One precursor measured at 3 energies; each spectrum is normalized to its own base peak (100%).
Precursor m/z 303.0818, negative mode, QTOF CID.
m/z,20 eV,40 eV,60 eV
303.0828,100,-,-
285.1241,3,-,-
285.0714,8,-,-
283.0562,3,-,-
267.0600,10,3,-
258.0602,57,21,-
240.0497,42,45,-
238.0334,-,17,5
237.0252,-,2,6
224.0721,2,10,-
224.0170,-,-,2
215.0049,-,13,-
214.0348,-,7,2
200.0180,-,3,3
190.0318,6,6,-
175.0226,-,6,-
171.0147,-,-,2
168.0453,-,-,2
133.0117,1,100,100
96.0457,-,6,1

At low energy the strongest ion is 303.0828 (C15H15N2O3S-), but at high energy 133.0117 (C8H5S-) outgrows it.
Question: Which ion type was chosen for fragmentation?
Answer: [M-H]-
Question: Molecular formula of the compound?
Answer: C15H16N2O3S
Question: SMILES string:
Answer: NC(=O)C1(O)CCCN(C(=O)c2cccc3ccsc23)C1
